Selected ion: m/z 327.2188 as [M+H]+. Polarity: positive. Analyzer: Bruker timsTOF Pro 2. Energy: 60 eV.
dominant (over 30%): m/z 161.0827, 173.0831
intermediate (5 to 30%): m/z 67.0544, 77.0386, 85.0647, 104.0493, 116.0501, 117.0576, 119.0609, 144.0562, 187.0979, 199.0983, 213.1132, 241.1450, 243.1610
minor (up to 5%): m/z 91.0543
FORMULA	C19H26N4O
GROUPS	aniline nitrogen; benzene ring; piperidine
SMILES	CC1CCCN(c2nnc(-c3ccccc3)n2CC2CCCO2)C1
NAME	3-methyl-1-(4-{[(2R)-oxolan-2-yl]methyl}-5-phenyl-4H-1,2,4-triazol-3-yl)piperidine
